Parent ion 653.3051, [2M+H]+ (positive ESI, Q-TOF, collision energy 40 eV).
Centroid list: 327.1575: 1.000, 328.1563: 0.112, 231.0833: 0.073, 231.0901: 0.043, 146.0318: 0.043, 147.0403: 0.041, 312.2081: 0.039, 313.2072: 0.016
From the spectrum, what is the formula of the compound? C16H18N6O2. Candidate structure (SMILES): n1[nH]c(C)c(C2COCCN2C(=O)c2ccc3[nH]nnc3c2)c1C. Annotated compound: 5-[3-(3,5-dimethyl-1H-pyrazol-4-yl)morpholine-4-carbonyl]-1H-1,2,3-benzotriazole.
